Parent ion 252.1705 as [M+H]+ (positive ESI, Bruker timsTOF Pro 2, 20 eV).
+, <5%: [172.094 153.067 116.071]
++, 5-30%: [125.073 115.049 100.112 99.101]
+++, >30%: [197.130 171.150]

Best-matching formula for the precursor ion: C13H22N3O2+. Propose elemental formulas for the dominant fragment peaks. 197.130 C10H17N2O2+, 171.150 C9H19N2O+, 153.067 C7H9N2O2+, 125.073 C6H9N2O+, 115.049 C4H7N2O2+, 100.112 C6H14N+. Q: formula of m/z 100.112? C6H14N+. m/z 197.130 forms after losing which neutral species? C3H5N. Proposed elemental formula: C13H21N3O2. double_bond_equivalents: 5. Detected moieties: amide; urea; piperidine; alkyne. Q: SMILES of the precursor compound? C#CCNC(=O)NC(C)C(=O)N1CCCCC1C.
